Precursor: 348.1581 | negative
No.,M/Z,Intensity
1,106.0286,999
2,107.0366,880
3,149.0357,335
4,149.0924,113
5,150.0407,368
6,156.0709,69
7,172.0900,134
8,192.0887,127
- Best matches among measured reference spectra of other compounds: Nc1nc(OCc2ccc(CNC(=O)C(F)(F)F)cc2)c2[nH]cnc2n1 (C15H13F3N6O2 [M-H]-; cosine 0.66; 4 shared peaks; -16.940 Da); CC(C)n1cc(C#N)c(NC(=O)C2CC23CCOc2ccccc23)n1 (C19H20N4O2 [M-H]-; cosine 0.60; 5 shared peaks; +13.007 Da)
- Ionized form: [M-H]-
- Uncharged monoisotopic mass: 349.1651
- Formula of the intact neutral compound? C18H19N7O
- MS2 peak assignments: 172.0900 C10H10N3-, 149.0357 C5H3N5O-, 107.0366 C4H3N4-
- Which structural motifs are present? nitrile, urea, benzene ring, imidazole, pyrazole
- Please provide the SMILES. CC(C)n1cc(C#N)c(NC(=O)NCc2ncc(-c3ccccc3)[nH]2)n1
- MS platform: Bruker timsTOF Pro 2
- Which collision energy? 60 eV
- CCS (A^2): 188.3
